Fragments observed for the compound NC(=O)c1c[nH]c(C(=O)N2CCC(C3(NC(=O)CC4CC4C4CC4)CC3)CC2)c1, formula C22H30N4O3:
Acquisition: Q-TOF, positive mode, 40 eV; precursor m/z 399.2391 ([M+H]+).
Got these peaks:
[95.0861, 9] <C7H11+>,[120.0087, 37] <C6H2NO2+>,[122.0968, 9] <C8H12N+>,[124.1125, 100] <C8H14N+>,[141.1393, 19] <C8H17N2+>,[167.1188, 39] <C9H15N2O+>,[243.1133, 15] <C14H15N2O2+>,[260.1399, 35] <C14H18N3O2+>
CCS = 200.5
